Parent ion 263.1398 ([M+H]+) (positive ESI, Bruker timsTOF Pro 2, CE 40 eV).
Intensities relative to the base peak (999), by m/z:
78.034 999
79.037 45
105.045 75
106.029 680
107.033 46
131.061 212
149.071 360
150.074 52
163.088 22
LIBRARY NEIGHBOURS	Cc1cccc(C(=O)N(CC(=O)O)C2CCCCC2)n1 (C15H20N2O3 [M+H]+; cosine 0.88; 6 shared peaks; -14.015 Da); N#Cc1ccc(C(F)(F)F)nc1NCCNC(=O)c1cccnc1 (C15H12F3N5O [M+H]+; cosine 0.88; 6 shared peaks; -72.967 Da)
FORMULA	C14H18N2O3
GROUPS	ester, amide, methoxy, pyridine
SMILES	COC(=O)C(C)N(C(=O)c1ccccn1)C1CCC1
